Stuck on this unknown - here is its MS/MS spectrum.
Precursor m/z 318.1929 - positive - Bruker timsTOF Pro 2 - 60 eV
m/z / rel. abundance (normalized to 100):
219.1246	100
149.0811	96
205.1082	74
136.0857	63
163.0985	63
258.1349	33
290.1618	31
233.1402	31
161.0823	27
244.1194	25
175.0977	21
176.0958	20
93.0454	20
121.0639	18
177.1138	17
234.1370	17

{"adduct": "[M+H]+", "fragments": "290.1618 C14H20N5O2+, 258.1349 C13H16N5O+, 233.1402 C12H17N4O+, 219.1246 C11H15N4O+, 205.1082 C10H13N4O+, 163.0985 C8H11N4+, 149.0811 C7H9N4+, 136.0857 C7H10N3+", "neutral_losses": "C2H4 (ethylene) to 290.1618", "formula": "C16H23N5O2", "rdbe": "8", "groups": "lactam; aniline nitrogen; piperazine; morpholine; pyrimidine", "smiles": "C1CCC12CN(c1cc(N3CCN(C)C(=O)C3)ncn1)CCO2"}
